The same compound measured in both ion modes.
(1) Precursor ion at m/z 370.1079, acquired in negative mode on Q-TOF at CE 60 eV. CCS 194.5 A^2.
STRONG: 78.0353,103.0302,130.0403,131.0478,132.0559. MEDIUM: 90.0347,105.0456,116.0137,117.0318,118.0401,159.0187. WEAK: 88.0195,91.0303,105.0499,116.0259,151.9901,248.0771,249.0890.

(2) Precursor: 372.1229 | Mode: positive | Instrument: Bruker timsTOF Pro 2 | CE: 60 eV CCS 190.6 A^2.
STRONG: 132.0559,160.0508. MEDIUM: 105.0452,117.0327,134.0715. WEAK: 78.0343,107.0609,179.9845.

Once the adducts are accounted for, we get 371.1152 from 370.1079 as [M-H]-; 371.1156 from 372.1229 as [M+H]+.
1. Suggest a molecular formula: C18H18ClN5O2
2. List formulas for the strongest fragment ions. from the [M+H]+ precursor, 160.0508 C8H6N3O+, 134.0715 C7H8N3+, 132.0559 C7H6N3+
3. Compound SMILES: CCCNC(=O)c1ccc(NC(=O)c2cncc3ncn(C)c23)cc1Cl
